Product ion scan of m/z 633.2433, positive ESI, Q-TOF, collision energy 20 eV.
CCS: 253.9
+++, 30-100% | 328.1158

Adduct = [2M+Na]+
Formula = C16H19NO5
Rdbe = 8
